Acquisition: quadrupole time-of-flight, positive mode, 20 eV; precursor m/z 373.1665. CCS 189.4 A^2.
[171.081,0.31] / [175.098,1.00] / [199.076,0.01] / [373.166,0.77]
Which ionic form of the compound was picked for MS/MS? [M+H]+
Neutral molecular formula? C22H20N4O2
Peak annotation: 175.098 C9H11N4+; 171.081 C12H11O+
Anyone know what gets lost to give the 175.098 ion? C13H10O2
Structure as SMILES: c1(OC)ccc2cccc(CC(=O)Nc3cccc(-c4n[nH]c(C)n4)c3)c2c1
